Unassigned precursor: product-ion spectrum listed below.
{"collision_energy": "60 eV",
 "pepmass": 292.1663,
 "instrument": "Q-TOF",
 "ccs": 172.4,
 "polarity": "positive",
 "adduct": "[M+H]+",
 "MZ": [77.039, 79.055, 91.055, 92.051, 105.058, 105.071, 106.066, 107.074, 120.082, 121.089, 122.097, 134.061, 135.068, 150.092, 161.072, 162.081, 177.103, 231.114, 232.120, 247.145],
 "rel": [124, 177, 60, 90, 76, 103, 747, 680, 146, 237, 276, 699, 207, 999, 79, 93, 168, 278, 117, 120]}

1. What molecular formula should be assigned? C15H21N3O3
2. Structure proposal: O=C(N)C1(O)CCN(C(=O)c2ccc(C(C)C)nc2)CC1
